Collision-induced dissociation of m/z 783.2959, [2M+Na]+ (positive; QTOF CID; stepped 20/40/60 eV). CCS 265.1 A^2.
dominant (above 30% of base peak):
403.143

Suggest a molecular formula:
C22H21FN2O3
Q: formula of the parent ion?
C44H42F2N4NaO6+
